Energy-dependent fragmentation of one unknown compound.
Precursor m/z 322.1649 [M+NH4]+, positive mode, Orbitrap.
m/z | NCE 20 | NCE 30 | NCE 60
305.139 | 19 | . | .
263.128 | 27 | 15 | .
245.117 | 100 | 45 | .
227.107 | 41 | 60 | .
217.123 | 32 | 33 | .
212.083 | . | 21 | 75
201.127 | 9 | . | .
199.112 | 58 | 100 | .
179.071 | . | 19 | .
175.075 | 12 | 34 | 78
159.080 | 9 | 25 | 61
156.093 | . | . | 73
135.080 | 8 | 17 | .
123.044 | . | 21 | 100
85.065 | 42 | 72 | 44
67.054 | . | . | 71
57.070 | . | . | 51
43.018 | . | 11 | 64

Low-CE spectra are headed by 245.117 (C15H17O3+); high-CE spectra are headed by 123.044 (C7H7O2+).
1. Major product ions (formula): 305.139 C17H21O5+, 263.128 C15H19O4+, 245.117 C15H17O3+, 227.107 C15H15O2+, 217.123 C14H17O2+, 212.083 C14H12O2+, 199.112 C14H15O+, 179.071 C10H11O3+
2. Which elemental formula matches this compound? C17H20O5
3. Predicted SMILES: C123OC1CCC(C)C2(C)C(OC(C)=O)c1c(C)coc1C3=O
